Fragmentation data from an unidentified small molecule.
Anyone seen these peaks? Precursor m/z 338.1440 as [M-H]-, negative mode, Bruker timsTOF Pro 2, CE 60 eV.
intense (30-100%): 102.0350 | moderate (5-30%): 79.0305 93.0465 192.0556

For [M-H]- the neutral molecule weighs 338.1440 + 1.0073 = 339.1513.
41 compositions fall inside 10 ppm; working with C18H18FN5O (+5.1 ppm; RDBE 12).
Reading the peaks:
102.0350 C7H4N-, loss of C11H13FN4O
79.0305 C4H3N2-, loss of C14H14FN3O
Bond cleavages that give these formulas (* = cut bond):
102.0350 *c1cccc(C#N)c1
79.0305 *c1cncnc1
We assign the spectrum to 3-cyano-N-{[(2S,4S)-4-fluoro-1-[(pyrimidin-5-yl)methyl]pyrrolidin-2-yl]methyl}benzamide, formula C18H18FN5O, SMILES N#Cc1cccc(C(=O)NCC2CC(F)CN2Cc2cncnc2)c1.
Can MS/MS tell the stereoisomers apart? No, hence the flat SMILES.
